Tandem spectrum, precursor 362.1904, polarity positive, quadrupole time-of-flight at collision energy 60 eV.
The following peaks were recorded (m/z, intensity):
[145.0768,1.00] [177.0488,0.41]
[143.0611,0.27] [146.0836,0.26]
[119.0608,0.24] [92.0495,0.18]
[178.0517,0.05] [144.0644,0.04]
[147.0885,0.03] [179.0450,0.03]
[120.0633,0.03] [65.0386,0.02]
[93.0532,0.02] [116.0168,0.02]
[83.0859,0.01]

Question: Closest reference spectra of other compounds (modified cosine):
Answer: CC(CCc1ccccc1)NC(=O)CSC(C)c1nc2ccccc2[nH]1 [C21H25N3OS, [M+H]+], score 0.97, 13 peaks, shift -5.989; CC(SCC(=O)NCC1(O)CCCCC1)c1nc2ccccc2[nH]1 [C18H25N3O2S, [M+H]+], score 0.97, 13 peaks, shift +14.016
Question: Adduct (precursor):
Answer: [M+H]+
Question: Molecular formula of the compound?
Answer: C19H27N3O2S
Question: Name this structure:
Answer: 2-{[1-(1H-1,3-benzodiazol-2-yl)ethyl]sulfanyl}-N-cyclohexyl-N-(2-hydroxyethyl)acetamide
Question: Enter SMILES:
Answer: CC(SCC(=O)N(CCO)C1CCCCC1)c1nc2ccccc2[nH]1
